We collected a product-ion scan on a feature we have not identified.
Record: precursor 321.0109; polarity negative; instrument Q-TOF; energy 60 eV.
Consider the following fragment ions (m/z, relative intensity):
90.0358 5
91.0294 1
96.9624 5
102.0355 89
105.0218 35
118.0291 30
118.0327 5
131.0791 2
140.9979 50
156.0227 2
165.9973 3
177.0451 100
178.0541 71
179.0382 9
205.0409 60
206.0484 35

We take [M-H]-, so the intact neutral weighs 321.0109 + 1.0073 = 322.0182 Da.
Mass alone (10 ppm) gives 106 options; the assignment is C14H11ClN2O3S, error +0.9 ppm, RDBE 10.
Fragment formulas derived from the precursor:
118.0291 C7H4NO-, loss of C7H6ClNO2S
102.0355 C7H4N-, loss of C7H6ClNO3S
90.0358 C6H4N-, loss of C8H6ClNO3S
Here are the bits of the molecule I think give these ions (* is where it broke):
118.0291 *Nc1cc(OC)ccc1*
102.0355 *c1ccccc1C#N
Hit: N-(2-chloro-5-methoxyphenyl)-2-cyanobenzene-1-sulfonamide, C14H11ClN2O3S, COc1ccc(Cl)c(NS(=O)(=O)c2ccccc2C#N)c1
